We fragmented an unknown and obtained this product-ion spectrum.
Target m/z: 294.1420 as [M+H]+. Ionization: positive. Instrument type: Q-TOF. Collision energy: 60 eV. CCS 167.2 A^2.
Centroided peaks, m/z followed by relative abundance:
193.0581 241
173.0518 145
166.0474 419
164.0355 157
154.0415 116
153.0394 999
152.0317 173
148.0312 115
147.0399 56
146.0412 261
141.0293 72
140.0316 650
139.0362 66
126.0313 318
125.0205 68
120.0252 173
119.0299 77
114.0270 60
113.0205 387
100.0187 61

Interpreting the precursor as [M+H]+ gives M = 294.1420 - 1.0073, i.e. 293.1347 Da.
Exam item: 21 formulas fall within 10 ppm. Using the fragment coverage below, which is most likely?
C10H15N9O2 -0.5 ppm, 75%
C10H23N5OS2 +1.1 ppm, 67%
C15H17F2N3O +2.6 ppm, 86%
C9H19N5O6 +4.1 ppm, 69%
C8H14F3N9 +7.8 ppm, 73%
On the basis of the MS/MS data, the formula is C15H17F2N3O (+2.6 ppm; 8 rings and double bonds).
Peak-by-peak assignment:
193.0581 C10H7F2N2+, loss of C5H11NO
113.0205 C6H3F2+, loss of C9H15N3O
Cleavage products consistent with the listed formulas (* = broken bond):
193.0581 *Cc1ccn(-c2ccc(F)cc2F)n1
113.0205 *c1ccc(F)cc1F
Structure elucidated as OC1CCN(Cc2ccn(-c3ccc(F)cc3F)n2)CC1; its formula is C15H17F2N3O.
